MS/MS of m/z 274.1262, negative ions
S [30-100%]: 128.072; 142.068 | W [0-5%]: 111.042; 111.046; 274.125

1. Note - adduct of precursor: [M-H]-
2. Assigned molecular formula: C13H19F2NO3
3. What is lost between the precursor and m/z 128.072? C7H8F2O
4. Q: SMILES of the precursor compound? O=C(NC1CCCC1C(=O)O)C1CCC(F)(F)CC1
5. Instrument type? Bruker timsTOF Pro 2
6. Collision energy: 40 eV
7. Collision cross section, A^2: 164.8
